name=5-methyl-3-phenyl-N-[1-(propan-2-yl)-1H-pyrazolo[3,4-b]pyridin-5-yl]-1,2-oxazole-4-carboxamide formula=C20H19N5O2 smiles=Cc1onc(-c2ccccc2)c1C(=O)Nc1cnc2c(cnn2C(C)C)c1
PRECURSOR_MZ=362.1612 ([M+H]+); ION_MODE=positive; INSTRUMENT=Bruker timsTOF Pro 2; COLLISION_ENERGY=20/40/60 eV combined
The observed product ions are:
w (below 5%): 118.0658, 236.0933, 261.0781, 278.1045. m (5-30%): 105.0456, 133.0409, 144.0451, 160.0766, 203.0937, 320.1156. s (above 30% of base peak): 161.0468, 362.1624.
CCS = 191.5
